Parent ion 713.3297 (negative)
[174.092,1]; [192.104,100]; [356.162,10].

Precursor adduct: [2M-H]-. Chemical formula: C19H23N3O4. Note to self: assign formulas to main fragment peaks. 356.162 C19H22N3O4-, 192.104 C11H14NO2-. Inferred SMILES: Cc1cc(=O)n(C)cc1NC(=O)NC(CCC(=O)O)Cc1ccccc1. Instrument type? Bruker timsTOF Pro 2. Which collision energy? 40 eV. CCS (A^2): 265.0.
